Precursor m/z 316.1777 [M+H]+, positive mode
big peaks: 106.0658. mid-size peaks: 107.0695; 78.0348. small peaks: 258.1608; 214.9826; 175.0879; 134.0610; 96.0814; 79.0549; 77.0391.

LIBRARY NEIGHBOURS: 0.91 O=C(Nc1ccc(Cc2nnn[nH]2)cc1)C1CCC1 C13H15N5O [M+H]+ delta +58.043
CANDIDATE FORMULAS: C13H22FN5O3 (-0.8 ppm), C16H21N5O2 (+2.9 ppm), C8H26ClN9S (-5.1 ppm); 24 CHNOPSFCl formulas within 10 ppm
FORMULA: C16H21N5O2
FRAGMENTS: 134.0610 C8H8NO+; 106.0658 C7H8N+; 78.0348 C5H4N+
SMILES: CCc1cccnc1C(=O)N1CCCC(O)(Cn2ccnn2)C1
INSTRUMENT: Bruker timsTOF Pro 2
COLLISION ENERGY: 40 eV
CCS: 166.9
